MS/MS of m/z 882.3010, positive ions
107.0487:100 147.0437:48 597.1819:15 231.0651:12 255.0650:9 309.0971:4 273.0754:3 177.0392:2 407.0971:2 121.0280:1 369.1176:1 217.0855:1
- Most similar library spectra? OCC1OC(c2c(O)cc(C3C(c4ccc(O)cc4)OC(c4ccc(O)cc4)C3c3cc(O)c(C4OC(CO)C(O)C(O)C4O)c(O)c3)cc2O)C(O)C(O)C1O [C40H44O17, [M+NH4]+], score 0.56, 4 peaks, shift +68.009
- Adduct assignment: [M+NH4]+
- From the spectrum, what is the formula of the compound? C40H48O21
- Deduce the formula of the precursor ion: C40H52NO21+
- What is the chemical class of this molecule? Pentacarboxylic acids and derivatives
- Functional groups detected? carboxylic acid, ester, lactone, phenol, alcohol, glycoside, benzene ring
- SMILES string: CC(C)CC1(C(=O)OCc2ccc(OC3OC(CO)C(O)C(O)C3O)cc2)CC(=O)OC(C(=O)O)CC(=O)OCC2OC(O1)C(OC(=O)C=Cc1ccc(O)cc1)C(O)C2O
- MS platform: Orbitrap ID-X
- Collision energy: 20% (normalized)
